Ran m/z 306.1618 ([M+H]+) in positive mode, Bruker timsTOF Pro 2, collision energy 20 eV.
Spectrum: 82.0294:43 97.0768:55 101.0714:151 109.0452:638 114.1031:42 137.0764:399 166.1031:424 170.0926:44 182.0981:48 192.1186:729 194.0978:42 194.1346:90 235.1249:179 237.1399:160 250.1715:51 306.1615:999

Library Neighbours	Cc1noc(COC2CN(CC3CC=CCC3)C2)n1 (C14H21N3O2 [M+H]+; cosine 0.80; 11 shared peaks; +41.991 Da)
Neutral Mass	305.1540
Formula	C16H20FN3O2
Precursor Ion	C16H21FN3O2+
Fragments	250.1715 C14H21FN3+; 194.1346 C12H17FN+; 192.1186 C12H15FN+; 166.1031 C10H13FN+; 137.0764 C9H10F+; 109.0452 C7H6F+; 101.0714 C4H9N2O+; 97.0768 C5H9N2+
Diagnostic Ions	109.0452 = fluorobenzyl
Smiles	Cc1noc(COC2CN(C(C)Cc3ccccc3F)C2)n1
